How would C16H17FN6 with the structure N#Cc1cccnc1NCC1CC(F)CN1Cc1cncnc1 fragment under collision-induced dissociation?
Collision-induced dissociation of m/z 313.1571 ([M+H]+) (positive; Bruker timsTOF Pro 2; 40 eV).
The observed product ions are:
Tall (> 30 %): m/z 194.110 [C10H13FN3+] 93.045 [C5H5N2+]
Medium (5–30 %): m/z 184.088 [C11H10N3+] 158.072 [C9H8N3+] 132.057 [C7H6N3+] 120.057 [C6H6N3+] 95.061 [C5H7N2+] 80.050 [C5H6N+]
